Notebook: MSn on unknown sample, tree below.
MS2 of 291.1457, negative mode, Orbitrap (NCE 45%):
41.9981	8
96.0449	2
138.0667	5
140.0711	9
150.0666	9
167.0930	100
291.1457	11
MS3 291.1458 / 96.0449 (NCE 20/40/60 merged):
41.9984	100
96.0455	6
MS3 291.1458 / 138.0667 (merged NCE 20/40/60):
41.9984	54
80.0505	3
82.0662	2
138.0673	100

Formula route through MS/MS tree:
C14H19N4O3-, minus C9H13N3O2 gives C5H6NO-
C14H19N4O3-, minus C8H11NO2 gives C6H8N3O-
{"adduct": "[M-H]-", "formula": "C14H20N4O3", "smiles": "n1[nH]c(=O)[nH]c1C1CCN(C(=O)C2CC3CCC2O3)CC1"}
